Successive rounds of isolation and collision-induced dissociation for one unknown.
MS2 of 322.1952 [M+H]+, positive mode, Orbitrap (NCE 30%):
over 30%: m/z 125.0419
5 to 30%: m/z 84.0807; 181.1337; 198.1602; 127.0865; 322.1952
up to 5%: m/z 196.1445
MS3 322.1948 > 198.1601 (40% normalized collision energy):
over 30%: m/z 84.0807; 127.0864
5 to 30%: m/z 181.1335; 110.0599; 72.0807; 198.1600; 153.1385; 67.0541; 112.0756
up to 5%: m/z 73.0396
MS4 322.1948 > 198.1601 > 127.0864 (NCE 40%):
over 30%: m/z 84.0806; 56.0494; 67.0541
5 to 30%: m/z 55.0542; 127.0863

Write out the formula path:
C17H28N3OS+ -(C7H8S)-> C10H20N3O+ -(C4H9N)-> C6H11N2O+
Q: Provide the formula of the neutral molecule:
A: C17H27N3OS
Q: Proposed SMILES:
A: C(C)c1ccc(CNC(=O)N2CCCC(N3CCCC3)C2)s1
